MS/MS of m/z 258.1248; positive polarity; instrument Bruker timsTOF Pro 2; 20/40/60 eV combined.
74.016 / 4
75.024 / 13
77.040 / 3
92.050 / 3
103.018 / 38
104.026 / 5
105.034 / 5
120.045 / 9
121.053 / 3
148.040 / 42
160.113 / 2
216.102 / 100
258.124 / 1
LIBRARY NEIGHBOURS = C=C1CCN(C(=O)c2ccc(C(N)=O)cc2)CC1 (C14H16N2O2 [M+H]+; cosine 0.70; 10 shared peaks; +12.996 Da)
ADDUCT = [M+H]+
NEUTRAL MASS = 257.1164
FORMULA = C14H15N3O2
FRAGMENTS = 120.045 C7H6NO+, 103.018 C7H3O+, 75.024 C6H3+
DIAGNOSTIC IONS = 105.034 = benzoyl; 77.040 = phenyl
SMILES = O=C(NC1CCCC1)c1ccc(-c2ncno2)cc1
NAME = N-cyclopentyl-4-(1,2,4-oxadiazol-5-yl)benzamide
